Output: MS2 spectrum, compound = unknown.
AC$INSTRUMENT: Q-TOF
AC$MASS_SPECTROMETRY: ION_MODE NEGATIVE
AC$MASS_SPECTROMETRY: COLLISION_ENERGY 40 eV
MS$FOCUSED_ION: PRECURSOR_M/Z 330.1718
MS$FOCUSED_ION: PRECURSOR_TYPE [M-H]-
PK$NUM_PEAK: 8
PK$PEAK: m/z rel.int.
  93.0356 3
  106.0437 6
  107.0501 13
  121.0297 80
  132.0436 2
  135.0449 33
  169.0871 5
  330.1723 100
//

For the [M-H]- case the neutral comes to 330.1718 + 1.0073 = 331.1791 Da.
With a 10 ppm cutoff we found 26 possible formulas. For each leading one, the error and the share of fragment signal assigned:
C12H25N7O2S +0.1 ppm, 100%
C16H26FNO5 -1.3 ppm, 100%
C19H25NO4 +2.2 ppm, 100%
C13H26N5O3P +5.3 ppm, 100%
Fragment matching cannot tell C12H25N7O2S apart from C19H25NO4; the correct formula is C19H25NO4 (+2.2 ppm, RDBE 8).
Going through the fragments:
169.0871 C9H13O3-, loss of C10H11NO
135.0449 C8H7O2-, loss of C11H17NO2
121.0297 C7H5O2-, loss of C12H19NO2
107.0501 C7H7O-, loss of C12H17NO3
106.0437 C7H6O-, loss of C12H18NO3
Output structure O=C(N1CCOC(c2cccc(O)c2)C1)C1(C2CC2)CCOCC1, formula C19H25NO4.
